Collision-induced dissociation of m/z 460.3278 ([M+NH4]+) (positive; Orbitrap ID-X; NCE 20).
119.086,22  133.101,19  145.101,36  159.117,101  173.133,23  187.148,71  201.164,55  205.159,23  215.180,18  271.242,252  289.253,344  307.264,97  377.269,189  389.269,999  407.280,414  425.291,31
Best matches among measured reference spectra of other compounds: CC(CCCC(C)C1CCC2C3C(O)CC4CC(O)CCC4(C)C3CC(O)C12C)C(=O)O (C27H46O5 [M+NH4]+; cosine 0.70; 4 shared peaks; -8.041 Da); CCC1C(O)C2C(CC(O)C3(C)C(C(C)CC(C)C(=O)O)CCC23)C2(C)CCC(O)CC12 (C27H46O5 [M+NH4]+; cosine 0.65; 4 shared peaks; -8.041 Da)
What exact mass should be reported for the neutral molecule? 442.2931
Elemental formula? C24H42O7
Structure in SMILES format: CC(CCOC(=O)CCC(=O)O)CCC1(C)C(C)CCC2(C)C1CC(O)C(O)C2(C)O
